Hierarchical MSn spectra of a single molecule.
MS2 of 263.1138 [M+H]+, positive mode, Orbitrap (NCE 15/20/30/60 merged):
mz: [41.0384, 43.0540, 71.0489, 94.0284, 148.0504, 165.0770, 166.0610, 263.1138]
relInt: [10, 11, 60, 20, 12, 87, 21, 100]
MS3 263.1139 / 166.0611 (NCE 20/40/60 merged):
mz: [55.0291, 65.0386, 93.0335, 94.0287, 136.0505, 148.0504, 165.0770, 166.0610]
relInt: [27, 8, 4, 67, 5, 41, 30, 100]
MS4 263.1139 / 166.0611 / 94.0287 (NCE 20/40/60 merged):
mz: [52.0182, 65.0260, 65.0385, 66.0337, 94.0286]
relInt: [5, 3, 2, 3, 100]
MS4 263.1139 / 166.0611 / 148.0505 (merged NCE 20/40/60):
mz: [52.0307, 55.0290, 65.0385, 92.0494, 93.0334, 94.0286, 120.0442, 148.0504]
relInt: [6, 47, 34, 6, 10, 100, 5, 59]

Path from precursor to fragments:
C12H15N4O3+, minus C5H7NO gives C7H8N3O2+, minus C2H4N2O gives C5H4NO+
C12H15N4O3+, minus C5H7NO gives C7H8N3O2+, minus H2O gives C7H6N3O+
Anyone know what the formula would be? C12H14N4O3
Structure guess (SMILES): O=C(NCc1nc(-c2ccco2)n[nH]1)C1CCCO1
